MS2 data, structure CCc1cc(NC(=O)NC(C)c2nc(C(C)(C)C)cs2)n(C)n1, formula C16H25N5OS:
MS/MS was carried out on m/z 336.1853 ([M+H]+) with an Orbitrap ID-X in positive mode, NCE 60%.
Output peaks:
81.045, 22 C4H5N2+
96.056, 52 C4H6N3+
124.051, 569 C5H6N3O+
137.058, 23 C6H7N3O+
142.069, 21 C7H12NS+
152.082, 1000 C7H10N3O+
153.061, 161 C8H11NS+
168.084, 723 C9H14NS+
